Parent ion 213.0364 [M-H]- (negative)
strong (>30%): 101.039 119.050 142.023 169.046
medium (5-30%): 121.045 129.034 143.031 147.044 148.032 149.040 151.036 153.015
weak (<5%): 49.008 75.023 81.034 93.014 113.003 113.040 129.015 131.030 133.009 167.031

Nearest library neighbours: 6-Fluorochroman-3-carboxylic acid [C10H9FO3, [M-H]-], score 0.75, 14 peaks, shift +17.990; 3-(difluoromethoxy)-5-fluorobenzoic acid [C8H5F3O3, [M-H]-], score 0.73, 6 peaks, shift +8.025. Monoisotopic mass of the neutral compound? 214.0442. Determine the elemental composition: C10H8F2O3. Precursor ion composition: C10H7F2O3-. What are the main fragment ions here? 169.046 C9H7F2O-; 153.015 C8H3F2O-; 151.036 C9H5F2-; 149.040 C9H6FO-; 148.032 C9H5FO-; 147.044 C9H7O2-; 129.034 C9H5O-; 119.050 C8H7O-. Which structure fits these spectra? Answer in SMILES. O=C(O)C1COc2c(F)cc(F)cc2C1. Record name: 6,8-difluoro-3,4-dihydro-2H-1-benzopyran-3-carboxylic acid. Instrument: Orbitrap ID-X. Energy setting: NCE 60%.
